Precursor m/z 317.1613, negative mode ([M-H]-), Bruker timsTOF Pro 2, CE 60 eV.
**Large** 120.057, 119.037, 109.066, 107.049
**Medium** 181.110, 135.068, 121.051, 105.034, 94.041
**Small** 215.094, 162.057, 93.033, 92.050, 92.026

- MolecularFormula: C16H22N4O3
- Annotated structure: CCc1cc(C)c(C(=O)N(C)CC2OCCC2c2ncn[nH]2)o1
